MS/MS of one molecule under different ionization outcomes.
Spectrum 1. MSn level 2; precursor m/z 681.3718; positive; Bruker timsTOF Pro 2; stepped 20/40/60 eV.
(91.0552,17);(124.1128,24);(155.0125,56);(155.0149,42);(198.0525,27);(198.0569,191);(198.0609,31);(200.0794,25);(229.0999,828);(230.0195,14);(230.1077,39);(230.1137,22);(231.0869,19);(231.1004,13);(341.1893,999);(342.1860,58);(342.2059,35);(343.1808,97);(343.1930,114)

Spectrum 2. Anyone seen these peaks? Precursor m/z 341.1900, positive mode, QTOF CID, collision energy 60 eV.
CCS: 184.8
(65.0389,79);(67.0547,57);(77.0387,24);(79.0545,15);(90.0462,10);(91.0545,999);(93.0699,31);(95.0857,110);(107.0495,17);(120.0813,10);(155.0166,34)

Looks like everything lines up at 340.1823 from 681.3718 as [2M+H]+, 340.1827 from 341.1900 as [M+H]+ neutral.
Formula: C17H28N2O3S
Fragments: from the [2M+H]+ precursor, 341.1893 C17H29N2O3S+, 229.0999 C10H17N2O2S+, 198.0569 C9H12NO2S+, 155.0149 C7H7O2S+
Smiles: CN(Cc1cccc(S(=O)(=O)N(C)C)c1)C1(CO)CCCCC1
